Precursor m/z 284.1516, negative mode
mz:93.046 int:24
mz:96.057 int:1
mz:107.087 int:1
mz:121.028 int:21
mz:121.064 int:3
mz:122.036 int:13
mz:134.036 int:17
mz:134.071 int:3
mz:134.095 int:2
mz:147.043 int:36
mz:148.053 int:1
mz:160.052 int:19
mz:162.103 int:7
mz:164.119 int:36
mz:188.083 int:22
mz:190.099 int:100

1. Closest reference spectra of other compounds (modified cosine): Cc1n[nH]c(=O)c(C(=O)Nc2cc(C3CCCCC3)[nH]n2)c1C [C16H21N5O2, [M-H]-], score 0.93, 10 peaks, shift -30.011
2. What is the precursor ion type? [M-H]-
3. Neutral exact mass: 285.1590
4. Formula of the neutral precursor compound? C15H19N5O
5. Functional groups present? urea, pyridine, pyrazole
6. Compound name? 3-(5-cyclohexyl-1H-pyrazol-3-yl)-1-(pyridin-3-yl)urea
7. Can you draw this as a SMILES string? C1CCCC(c2cc(NC(=O)Nc3cccnc3)n[nH]2)C1
8. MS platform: Bruker timsTOF Pro 2
9. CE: 60 eV
10. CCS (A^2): 175.6
